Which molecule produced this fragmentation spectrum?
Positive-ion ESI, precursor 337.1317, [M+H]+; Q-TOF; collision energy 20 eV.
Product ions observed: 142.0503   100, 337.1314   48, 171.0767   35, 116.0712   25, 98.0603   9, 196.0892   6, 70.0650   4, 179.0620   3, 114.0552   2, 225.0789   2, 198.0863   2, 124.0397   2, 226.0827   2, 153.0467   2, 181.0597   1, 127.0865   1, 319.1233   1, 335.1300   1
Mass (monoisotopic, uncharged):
336.1241
Ion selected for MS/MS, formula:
C17H22ClN2O3+
Which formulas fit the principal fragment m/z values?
171.0767 C7H11N2O3+, 142.0503 C6H8NO3+, 116.0712 C5H10NO2+
m/z 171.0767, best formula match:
C7H11N2O3+
What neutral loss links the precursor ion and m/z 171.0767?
C10H11Cl
Which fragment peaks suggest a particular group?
70.0650 = pyrrolinium (proline/pyrrolidine immonium)
Formula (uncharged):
C17H21ClN2O3
rdbe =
8
What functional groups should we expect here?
carboxylic acid, urea, benzene ring, pyrrolidine, aryl chloride
Please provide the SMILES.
O=C(O)C1CCN(C(=O)NCC(c2ccc(Cl)cc2)C2CC2)C1
